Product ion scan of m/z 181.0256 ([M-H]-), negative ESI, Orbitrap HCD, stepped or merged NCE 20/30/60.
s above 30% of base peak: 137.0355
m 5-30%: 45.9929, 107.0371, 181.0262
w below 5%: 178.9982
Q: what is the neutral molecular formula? C7H6N2O4
Suggested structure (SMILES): Nc1ccc([N+](=O)[O-])cc1C(=O)O
Which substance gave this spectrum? 2-AMINO-5-NITROBENZOIC ACID
